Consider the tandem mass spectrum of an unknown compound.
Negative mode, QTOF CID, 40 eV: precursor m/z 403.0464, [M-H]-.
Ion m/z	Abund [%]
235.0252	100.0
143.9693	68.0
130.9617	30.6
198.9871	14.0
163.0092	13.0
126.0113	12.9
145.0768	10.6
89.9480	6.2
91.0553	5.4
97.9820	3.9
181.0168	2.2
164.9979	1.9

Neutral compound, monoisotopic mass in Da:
404.0532
Formula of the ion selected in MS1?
C18H16ClN4OS2-
For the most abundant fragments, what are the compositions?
143.9693 C3H2N3S2-, 126.0113 C6H5ClN-, 97.9820 C2N3S-, 91.0553 C7H7-
Determine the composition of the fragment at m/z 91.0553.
C7H7-
How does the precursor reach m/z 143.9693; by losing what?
C15H14ClNO
Molecular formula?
C18H17ClN4OS2
RDB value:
12
Groups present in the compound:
amide, aniline nitrogen, thioether, benzene ring, aryl chloride
Predicted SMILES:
O=C(CSc1nnc(NCCc2ccccc2)s1)Nc1ccccc1Cl
